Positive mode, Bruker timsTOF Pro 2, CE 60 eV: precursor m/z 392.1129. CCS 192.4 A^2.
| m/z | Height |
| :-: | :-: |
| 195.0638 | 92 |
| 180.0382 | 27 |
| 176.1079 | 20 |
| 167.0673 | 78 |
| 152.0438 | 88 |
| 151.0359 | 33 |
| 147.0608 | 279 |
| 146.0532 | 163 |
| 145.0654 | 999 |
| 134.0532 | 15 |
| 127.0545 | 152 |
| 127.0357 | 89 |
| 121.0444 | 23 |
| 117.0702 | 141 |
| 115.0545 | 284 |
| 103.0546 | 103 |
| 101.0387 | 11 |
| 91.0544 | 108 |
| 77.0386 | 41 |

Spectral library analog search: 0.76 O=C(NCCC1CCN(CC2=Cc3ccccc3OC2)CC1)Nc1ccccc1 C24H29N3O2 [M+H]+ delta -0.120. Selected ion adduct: [M+H]+. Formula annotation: C20H19F2NO3S. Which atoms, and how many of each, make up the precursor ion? C20H20F2NO3S+. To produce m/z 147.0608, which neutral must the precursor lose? C10H12FNO3S. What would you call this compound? 4-(2,2-difluoro-1-methylcyclopropyl)-N-(1,1-dioxo-2,3-dihydro-1lambda6-benzothiophen-3-yl)-N-methylbenzamide. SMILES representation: CN(C(=O)c1ccc(C2(C)CC2(F)F)cc1)C1CS(=O)(=O)c2ccccc21.
